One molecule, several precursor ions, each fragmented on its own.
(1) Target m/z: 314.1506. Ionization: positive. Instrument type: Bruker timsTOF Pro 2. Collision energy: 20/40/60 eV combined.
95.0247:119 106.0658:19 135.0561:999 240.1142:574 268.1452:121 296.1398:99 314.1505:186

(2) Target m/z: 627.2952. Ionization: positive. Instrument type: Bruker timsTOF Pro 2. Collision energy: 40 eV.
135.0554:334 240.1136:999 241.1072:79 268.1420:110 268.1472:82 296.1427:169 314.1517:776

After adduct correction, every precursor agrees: 313.1433 from 314.1506 as [M+H]+, 313.1440 from 627.2952 as [2M+H]+.
Formula: C17H19N3O3. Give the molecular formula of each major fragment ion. from the [M+H]+ precursor, 296.1398 C17H18N3O2+; 268.1452 C16H18N3O+; 240.1142 C14H14N3O+; 135.0561 C7H7N2O+; 95.0247 C4H3N2O+. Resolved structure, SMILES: CC(Cc1ccc(NC(=O)c2cnn(C3CC3)c2)cc1)C(=O)O.
